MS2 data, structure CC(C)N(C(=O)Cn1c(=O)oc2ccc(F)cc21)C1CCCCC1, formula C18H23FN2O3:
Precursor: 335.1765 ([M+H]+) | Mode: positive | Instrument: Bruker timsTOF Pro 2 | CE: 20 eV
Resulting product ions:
|| mass/charge || Height ||
|| 166.0308 || 24 ||
|| 193.0418 || 9 ||
|| 194.0256 || 22 ||
|| 211.0522 || 31 ||
|| 253.0990 || 100 ||
|| 293.1308 || 5 ||
|| 335.1779 || 3 ||
Collision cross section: 176.7
